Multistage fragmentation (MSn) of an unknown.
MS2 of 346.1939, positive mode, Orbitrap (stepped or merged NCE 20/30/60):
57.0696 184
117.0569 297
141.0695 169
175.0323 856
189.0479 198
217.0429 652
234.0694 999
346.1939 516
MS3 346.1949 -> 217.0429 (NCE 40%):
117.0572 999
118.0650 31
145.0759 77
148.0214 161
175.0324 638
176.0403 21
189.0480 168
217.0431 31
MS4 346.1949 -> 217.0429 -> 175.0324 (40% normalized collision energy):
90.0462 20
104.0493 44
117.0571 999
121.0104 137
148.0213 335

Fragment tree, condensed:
C19H28N3OS+ -(C8H19N)-> C11H9N2OS+ -(C2H2O)-> C9H7N2S+
1. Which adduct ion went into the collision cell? [M+H]+
2. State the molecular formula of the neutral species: C19H27N3OS
3. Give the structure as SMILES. CC(C)(C)CC(C)(C)NC(=O)CSc1ncc(-c2ccccc2)[nH]1
4. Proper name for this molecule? 2-[(5-phenyl-1H-imidazol-2-yl)sulfanyl]-N-(2,4,4-trimethylpentan-2-yl)acetamide
